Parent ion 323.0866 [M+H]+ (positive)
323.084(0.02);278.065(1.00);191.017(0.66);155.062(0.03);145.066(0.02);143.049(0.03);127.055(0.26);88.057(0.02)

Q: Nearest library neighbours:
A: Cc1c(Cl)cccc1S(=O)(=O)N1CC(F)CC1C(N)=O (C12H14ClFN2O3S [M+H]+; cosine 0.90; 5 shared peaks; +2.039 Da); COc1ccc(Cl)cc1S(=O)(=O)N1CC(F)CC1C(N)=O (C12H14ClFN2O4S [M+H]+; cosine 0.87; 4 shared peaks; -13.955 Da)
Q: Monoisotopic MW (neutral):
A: 322.0787
Q: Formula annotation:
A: C15H15FN2O3S
Q: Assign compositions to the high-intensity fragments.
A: 278.065 C14H13FNO2S+
Q: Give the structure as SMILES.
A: C(N)(=O)C1CC(F)CN1S(=O)(=O)c1cccc2ccccc12
Q: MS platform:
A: Bruker timsTOF Pro 2
Q: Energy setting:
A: 20 eV
Q: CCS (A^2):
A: 164.1
